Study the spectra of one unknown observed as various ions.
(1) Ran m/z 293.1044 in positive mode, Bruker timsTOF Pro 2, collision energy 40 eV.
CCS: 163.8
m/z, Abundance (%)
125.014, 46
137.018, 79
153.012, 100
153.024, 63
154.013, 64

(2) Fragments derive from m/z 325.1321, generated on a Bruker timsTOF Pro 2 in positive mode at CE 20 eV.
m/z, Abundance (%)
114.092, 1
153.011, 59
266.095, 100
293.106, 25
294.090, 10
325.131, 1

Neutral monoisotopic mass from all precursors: 324.1233 from 293.1044 as [M+H-CH3OH]+, 324.1248 from 325.1321 as [M+H]+.
Q: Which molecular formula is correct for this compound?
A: C16H21ClN2O3
Q: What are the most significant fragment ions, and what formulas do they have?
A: from the [M+H-CH3OH]+ precursor, 153.012 C8H6ClO+
Q: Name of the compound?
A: 1-(3-chloro-2-methylbenzoyl)-2-(methoxymethyl)-N-methylpyrrolidine-2-carboxamide
Q: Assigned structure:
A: CNC(=O)C1(COC)CCCN1C(=O)c1cccc(Cl)c1C
